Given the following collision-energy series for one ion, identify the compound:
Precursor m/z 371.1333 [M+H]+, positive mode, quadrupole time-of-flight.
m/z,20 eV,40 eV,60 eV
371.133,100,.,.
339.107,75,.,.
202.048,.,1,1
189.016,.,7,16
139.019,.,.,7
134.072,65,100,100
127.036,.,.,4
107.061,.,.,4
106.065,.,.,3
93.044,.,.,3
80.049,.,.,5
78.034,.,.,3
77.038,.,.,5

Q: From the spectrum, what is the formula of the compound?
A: C16H17F3N4O3
Q: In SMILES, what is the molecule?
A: COCc1nc2n(n1)CC(NC(=O)c1cc(OC(F)F)ccc1F)CC2
